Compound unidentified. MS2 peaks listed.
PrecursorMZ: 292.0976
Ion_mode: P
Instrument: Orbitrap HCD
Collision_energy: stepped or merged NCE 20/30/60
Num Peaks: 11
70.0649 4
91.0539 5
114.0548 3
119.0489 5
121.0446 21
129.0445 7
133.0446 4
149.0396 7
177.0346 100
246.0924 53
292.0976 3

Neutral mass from [M+H]+: 292.0976 - 1.0073 = 291.0903 Da.
Filtering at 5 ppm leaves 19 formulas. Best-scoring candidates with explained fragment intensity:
C15H14FNO4 -1.2 ppm, 97%
C7H16ClF2N5O3 -2.2 ppm, 88%
C9H15FN5O3P +2.3 ppm, 71%
C8H14FN7O2S -3.6 ppm, 92%
C6H13F4N7S +4.8 ppm, 67%
Unlike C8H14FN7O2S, C15H14FNO4 can explain m/z 149.0396, namely as C9H6FO+.
Formula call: C15H14FNO4 | -1.2 ppm | RDBE 9
Taking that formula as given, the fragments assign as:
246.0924 C14H13FNO2+, loss of formic acid (or H2O + CO) (CH2O2)
177.0346 C10H6FO2+, loss of C5H9NO2
149.0396 C9H6FO+, loss of C6H9NO3
133.0446 C9H6F+, loss of C6H9NO4
121.0446 C8H6F+, loss of C7H9NO4
Fragment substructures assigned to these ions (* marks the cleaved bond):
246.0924 *C1CCCN1C(=O)c1oc2c(F)cccc2c1C
177.0346 *C(=O)c1oc2c(F)cccc2c1C
149.0396 *c1oc2c(F)cccc2c1C
The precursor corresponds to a C15H14FNO4 species with structure Cc1c(C(=O)N2CCCC2C(=O)O)oc2c(F)cccc12.
